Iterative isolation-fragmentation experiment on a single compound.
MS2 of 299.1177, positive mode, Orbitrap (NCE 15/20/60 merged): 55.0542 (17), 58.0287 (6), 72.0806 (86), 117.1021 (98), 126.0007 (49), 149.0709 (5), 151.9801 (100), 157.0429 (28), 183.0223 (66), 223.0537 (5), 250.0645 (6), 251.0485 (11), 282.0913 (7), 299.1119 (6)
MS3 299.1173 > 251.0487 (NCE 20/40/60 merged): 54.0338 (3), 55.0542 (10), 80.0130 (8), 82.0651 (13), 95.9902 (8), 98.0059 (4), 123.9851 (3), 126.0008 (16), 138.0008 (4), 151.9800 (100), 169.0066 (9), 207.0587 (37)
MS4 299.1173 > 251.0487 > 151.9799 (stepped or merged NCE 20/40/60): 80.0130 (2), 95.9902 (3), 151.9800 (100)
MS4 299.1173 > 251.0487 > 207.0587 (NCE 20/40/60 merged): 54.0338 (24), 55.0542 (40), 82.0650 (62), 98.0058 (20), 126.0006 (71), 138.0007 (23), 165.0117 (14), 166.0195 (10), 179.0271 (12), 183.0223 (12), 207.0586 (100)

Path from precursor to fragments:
C12H19N4O3S+ -(CH8N2)-> C11H11N2O3S+ -(C5H9NO)-> C6H2NO2S+
C12H19N4O3S+ -(CH8N2)-> C11H11N2O3S+ -(CO2)-> C10H11N2OS+
adduct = [M+H]+
formula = C12H18N4O3S
smiles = CNC(=O)c1ccsc1NC(=O)NC(C(N)=O)C(C)C
